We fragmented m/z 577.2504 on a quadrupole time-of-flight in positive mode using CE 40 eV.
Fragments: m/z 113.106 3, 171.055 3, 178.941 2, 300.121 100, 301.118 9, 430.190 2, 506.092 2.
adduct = [2M+Na]+
formula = C15H19NO4
